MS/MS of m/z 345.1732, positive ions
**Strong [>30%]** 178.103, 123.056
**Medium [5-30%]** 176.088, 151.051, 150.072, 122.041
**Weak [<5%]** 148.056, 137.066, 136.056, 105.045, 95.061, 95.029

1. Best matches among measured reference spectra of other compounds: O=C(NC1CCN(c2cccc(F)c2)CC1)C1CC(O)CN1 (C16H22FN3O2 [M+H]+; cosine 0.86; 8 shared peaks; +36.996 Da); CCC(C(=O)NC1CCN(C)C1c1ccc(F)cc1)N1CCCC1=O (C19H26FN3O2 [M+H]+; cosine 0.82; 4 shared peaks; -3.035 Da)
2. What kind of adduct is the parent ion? [M+H]+
3. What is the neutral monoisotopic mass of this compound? 344.1649
4. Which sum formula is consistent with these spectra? C18H21FN4O2
5. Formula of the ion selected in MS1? C18H22FN4O2+
6. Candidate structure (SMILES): Cc1ccc(=O)n(CC(=O)NC2CCCN(c3cccc(F)c3)C2)n1
7. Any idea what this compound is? N-[1-(3-fluorophenyl)piperidin-3-yl]-2-(3-methyl-6-oxo-1,6-dihydropyridazin-1-yl)acetamide
8. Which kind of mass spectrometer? Bruker timsTOF Pro 2
9. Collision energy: 40 eV
10. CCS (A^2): 180.1
